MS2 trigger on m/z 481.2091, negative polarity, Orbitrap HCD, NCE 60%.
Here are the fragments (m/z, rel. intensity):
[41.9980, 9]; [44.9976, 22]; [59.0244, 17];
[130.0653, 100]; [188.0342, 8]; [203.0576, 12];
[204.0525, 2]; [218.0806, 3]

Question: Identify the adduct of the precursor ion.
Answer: [M+HCOO]-
Question: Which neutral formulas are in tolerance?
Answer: C24H28N4O4 (-0.4 ppm), C18H35F3O6S (+0.6 ppm), C19H29ClN8O2 (+1.6 ppm), C11H27F3N10O5 (-2.1 ppm), C25H24N8 (-3.4 ppm); 68 CHNOPSFCl formulas within 5 ppm
Question: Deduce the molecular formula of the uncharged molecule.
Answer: C24H28N4O4
Question: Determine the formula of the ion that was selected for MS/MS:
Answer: C25H29N4O6-
Question: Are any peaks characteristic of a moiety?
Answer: 41.9980 = cyanate
Question: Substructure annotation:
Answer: lactam; methoxy; urea; benzene ring; indole
Question: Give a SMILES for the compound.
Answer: COc1ccc(N2CC(NC(=O)NCCn3c(C)cc4ccccc43)CC2=O)cc1OC
